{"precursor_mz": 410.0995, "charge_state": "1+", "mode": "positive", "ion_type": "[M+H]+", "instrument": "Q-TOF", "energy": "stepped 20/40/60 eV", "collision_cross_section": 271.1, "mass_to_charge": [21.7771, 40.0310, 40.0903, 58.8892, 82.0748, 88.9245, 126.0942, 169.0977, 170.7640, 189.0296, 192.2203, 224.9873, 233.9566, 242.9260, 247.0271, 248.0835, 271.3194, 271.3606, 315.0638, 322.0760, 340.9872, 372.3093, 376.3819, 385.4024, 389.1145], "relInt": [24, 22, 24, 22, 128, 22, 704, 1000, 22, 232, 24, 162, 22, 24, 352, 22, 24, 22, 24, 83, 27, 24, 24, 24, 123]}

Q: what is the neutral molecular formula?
C15H18F3N3O5S
Structure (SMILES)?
NC(=O)NC(=O)C1CCC(NS(=O)(=O)c2cccc(OC(F)(F)F)c2)CC1
